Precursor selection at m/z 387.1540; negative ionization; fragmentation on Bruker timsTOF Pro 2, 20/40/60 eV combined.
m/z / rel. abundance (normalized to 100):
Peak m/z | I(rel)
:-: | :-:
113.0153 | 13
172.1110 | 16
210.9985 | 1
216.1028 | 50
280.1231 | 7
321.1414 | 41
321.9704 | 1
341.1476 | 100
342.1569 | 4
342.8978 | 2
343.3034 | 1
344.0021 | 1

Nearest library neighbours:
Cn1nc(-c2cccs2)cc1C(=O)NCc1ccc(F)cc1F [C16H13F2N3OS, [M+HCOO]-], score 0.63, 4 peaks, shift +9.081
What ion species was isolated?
[M+HCOO]-
Predicted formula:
C17H21F3N2O2
What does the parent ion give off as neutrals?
CH2O2 (formic acid from the adduct) to 341.1476
Proposed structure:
CC(C)(C)c1ccc(C(=O)NCC(=O)N2CCC2C(F)(F)F)cc1
